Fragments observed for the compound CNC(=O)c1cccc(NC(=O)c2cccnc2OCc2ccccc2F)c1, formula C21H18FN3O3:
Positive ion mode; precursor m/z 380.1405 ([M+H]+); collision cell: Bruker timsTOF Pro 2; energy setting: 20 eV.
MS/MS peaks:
[
349.099:100
259.125:80
122.024:46
362.131:34
241.062:30
109.045:23
380.142:19
241.114:14
]
